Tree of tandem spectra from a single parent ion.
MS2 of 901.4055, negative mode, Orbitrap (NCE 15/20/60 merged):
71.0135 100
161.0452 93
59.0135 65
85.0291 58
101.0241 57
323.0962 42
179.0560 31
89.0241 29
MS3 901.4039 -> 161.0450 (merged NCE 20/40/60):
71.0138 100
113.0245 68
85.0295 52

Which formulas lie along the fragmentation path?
C43H65O20- -(C37H56O15)-> C6H9O5-
1. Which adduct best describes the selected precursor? [M+HCOO]-
2. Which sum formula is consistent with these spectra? C42H64O18
3. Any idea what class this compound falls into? Organooxygen compounds / Carbohydrates and carbohydrate conjugates
4. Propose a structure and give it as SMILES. COC1C(O)C(OC2CCC3(C)C(CCC4C3CC3C(=C)C(C5=CC(=O)OC5)CCC34O)C2)OC(C)C1OC1OC(COC2OC(CO)C(O)C(O)C2O)C(O)C(O)C1O
